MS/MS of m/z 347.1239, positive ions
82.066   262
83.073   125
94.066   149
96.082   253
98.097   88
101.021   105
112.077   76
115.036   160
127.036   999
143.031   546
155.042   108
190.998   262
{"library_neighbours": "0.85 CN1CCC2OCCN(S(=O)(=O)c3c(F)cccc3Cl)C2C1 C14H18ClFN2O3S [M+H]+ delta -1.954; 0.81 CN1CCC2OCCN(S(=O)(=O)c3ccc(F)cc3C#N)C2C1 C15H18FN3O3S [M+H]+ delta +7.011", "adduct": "[M+H]+", "candidate_formulas": "C15H20F2N2O3S (+1.0 ppm), C10H21ClF2N6OS (+3.5 ppm), C16H27O2PS2 (-6.9 ppm), C14H23Cl2F3N2 (-7.0 ppm); 88 CHNOPSFCl formulas within 10 ppm", "formula": "C15H20F2N2O3S", "fragments": "190.998 C7H5F2O2S+; 127.036 C7H5F2+; 115.036 C6H5F2+; 96.082 C6H10N+; 82.066 C5H8N+", "smiles": "Cc1cc(S(=O)(=O)N2CCOC3CCN(C)CC32)c(F)cc1F", "instrument": "Bruker timsTOF Pro 2", "collision_energy": "60 eV", "ccs": "178.9"}
